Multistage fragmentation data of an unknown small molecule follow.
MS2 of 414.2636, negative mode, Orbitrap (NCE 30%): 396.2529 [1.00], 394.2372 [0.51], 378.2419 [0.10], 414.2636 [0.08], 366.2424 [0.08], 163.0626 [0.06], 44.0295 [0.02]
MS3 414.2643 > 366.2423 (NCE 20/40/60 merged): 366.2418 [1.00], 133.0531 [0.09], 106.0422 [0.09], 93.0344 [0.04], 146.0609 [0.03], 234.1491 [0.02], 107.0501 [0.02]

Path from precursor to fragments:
C25H36NO4- -(CH4O2)-> C24H32NO2-
adduct	[M-H]-
formula	C25H37NO4
class	Benzenoids > Benzene and substituted derivatives > Benzyl alcohols
smiles	OCc1cc(C(O)CNCCCCCCOCCCCc2ccccc2)ccc1O
name	salmeterol
